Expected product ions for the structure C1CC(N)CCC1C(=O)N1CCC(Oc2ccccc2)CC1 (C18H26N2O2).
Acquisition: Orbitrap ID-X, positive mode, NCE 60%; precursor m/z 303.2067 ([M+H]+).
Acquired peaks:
Tall [> 30 %] | 81.0697 84.0806
Medium [5–30 %] | 56.0494 67.0541 79.0540 95.0490 107.0490 133.0647
